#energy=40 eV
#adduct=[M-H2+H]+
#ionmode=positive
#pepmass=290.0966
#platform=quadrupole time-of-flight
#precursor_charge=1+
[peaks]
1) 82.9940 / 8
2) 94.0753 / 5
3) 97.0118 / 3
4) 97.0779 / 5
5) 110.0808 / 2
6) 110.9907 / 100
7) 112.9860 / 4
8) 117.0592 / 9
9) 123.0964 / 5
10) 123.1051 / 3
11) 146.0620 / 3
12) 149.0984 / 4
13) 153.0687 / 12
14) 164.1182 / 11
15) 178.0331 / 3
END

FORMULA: C14H17N3O2S
SMILES: C1CC(NC(=O)c2ccsc2)C(c2cnn(C)c2C)O1
